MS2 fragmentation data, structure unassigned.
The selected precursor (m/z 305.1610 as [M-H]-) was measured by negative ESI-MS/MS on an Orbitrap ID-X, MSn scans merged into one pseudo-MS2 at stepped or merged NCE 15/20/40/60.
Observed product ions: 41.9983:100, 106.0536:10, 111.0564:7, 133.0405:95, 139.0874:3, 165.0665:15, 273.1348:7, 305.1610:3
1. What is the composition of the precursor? C15H21N4O3-
2. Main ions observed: 165.0665 C8H9N2O2-; 133.0405 C7H5N2O-; 111.0564 C5H7N2O-; 106.0536 C6H6N2-; 41.9983 CNO-
3. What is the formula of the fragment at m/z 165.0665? C8H9N2O2-
4. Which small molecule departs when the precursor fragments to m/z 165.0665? C7H12N2O
5. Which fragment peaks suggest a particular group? 41.9983 = cyanate
6. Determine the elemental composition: C15H22N4O3
7. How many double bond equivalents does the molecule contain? 7
8. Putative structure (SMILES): CNC1(CNC(=O)Nc2cccc(NC(=O)OC)c2)CCC1
